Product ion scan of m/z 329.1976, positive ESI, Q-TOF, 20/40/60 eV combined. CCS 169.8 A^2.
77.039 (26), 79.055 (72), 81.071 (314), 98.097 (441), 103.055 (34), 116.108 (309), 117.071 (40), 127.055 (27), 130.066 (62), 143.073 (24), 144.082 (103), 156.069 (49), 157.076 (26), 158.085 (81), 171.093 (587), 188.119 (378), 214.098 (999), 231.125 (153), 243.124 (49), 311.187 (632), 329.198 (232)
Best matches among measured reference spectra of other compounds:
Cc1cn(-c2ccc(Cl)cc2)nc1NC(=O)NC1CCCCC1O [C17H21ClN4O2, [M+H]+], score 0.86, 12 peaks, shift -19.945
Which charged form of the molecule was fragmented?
[M+H]+
What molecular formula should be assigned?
C18H24N4O2
Peak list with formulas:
311.187 C18H23N4O+; 214.098 C12H12N3O+; 188.119 C11H14N3+; 171.093 C11H11N2+; 98.097 C6H12N+
Which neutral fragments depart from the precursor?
H2O (water) to 311.187
Any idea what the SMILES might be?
O=C(NCCc1ccc(-n2cccn2)cc1)NCC1CCCC1O
